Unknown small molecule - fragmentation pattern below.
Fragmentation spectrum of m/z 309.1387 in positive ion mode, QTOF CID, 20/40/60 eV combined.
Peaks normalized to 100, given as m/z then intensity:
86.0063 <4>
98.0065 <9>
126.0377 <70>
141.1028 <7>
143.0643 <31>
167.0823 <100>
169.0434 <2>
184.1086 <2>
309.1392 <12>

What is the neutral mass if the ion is [M+H]+? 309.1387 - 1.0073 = 308.1314 Da.
With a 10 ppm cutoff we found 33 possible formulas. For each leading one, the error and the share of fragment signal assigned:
C11H21FN4O3S -1.4 ppm, 100%
C14H20N4O2S +2.4 ppm, 100%
C12H25N2O3PS -3.0 ppm, 99%
Coverage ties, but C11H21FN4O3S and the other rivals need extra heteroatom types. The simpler C14H20N4O2S is right (+2.4 ppm; RDBE 7).
Taking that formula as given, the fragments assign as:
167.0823 C8H11N2O2+, loss of C6H10N2S
143.0643 C6H11N2S+, loss of C8H10N2O2
141.1028 C7H13N2O+, loss of C7H8N2OS
126.0377 C6H8NS+, loss of C8H13N3O2
98.0065 C4H4NS+, loss of C10H17N3O2
Identified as CCC(NC(=O)Nc1cc(C(C)(C)C)on1)c1nccs1 (molecular formula C14H20N4O2S).
